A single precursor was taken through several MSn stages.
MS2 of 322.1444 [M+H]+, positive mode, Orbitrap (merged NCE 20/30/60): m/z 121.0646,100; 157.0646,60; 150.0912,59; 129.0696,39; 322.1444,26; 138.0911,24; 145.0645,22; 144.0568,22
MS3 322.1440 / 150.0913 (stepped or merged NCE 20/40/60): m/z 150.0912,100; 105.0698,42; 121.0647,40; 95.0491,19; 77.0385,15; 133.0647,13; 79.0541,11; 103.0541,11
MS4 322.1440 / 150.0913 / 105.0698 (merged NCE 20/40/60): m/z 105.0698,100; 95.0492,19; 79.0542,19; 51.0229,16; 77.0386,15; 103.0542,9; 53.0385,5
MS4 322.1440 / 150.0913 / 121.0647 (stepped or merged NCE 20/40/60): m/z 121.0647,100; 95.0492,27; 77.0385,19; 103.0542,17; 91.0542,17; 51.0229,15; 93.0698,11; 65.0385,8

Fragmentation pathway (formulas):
C20H20NO3+, minus C11H8O2 gives C9H12NO+, minus CH3NO gives C8H9+
C20H20NO3+, minus C11H8O2 gives C9H12NO+, minus CH3N gives C8H9O+
Formula: C20H19NO3
Name: N-[2-(3-hydroxyphenyl)ethyl]-2-(naphthalen-2-yloxy)acetamide
Smiles: O=C(COc1ccc2ccccc2c1)NCCc1cccc(O)c1
